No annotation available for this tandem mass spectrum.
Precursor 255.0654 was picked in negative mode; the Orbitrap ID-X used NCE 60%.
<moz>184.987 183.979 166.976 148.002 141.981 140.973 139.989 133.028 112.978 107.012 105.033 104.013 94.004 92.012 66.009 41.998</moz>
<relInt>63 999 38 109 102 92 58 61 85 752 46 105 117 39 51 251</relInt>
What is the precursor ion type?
[M-H]-
From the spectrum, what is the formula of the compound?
C10H13ClN4O2
Structure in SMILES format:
CCCCCn1c(=O)[nH]c(=O)c2[nH]c(Cl)nc21
